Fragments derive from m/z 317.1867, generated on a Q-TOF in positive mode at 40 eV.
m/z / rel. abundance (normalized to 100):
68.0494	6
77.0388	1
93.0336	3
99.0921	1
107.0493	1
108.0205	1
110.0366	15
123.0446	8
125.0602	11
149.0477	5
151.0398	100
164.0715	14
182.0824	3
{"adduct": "[M+H]+", "formula": "C18H24N2O3", "smiles": "C1CCCC1Oc1ccc(C(=O)N(C)C(C)CC#N)cc1OC"}
